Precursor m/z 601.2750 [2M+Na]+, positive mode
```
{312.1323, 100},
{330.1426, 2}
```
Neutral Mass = 289.1426
Formula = C15H19N3O3
Precursor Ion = C30H38N6NaO6+
Fragments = 312.1323 C15H19N3NaO3+
Instrument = Bruker timsTOF Pro 2
Collision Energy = 20 eV
Ccs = 244.2
